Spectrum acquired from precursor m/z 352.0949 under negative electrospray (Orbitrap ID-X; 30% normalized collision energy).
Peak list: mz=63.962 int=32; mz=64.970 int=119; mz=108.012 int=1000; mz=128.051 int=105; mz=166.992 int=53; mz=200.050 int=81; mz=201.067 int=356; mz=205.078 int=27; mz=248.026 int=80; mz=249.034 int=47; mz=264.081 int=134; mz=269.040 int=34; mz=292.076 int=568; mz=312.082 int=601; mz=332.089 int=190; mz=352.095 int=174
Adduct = [M-H]-
Neutral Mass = 353.1021
Formula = C13H18F3N3O3S
Smiles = CCC(CC(F)(F)F)C(=O)Nc1ccc(S(=O)(=O)N(C)C)cn1
